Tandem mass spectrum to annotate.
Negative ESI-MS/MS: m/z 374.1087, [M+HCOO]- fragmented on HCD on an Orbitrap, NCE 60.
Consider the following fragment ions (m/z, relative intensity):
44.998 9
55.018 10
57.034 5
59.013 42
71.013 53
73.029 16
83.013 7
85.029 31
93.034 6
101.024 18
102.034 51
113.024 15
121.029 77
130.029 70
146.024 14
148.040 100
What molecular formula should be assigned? C14H19NO8
Which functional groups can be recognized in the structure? alcohol, nitrile, glycoside
Translate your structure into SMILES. N#CC=C1C=CC(O)C(O)C1OC1OC(CO)C(O)C(O)C1O
Name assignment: Lithospermoside
